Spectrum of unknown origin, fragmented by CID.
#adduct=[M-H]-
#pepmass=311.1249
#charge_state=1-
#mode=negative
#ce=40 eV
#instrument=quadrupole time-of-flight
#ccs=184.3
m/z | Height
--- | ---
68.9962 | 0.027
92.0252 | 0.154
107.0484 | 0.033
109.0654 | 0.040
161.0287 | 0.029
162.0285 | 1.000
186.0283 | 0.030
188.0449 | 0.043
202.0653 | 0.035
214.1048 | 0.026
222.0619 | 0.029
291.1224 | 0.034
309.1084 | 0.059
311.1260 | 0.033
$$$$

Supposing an [M-H]- ion, M works out to 311.1249 + 1.0073 = 312.1322 Da.
Within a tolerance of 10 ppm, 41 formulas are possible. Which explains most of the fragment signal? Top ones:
C10H16F4N6O 0.0 ppm, 96%
C13H15F3N6 +3.7 ppm, 100%
C10H16N8O4 +8.7 ppm, 94%
C8H18F2N8OS +9.4 ppm, 96%
Final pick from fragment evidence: C13H15F3N6, at +3.7 ppm, RDBE 8.
Going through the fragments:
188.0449 C7H5F3N3-, loss of C6H9N3
162.0285 C5H3F3N3-, loss of C8H11N3
92.0252 C4H2N3-, loss of C9H12F3N3
Proposed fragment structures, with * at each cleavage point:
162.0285 *Nc1nccc(C(F)(F)F)n1
92.0252 *Nc1nccc(*)n1
With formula C13H15F3N6, the structure that explains the spectrum is CCc1nnc2n1CC(Nc1nccc(C(F)(F)F)n1)CC2.
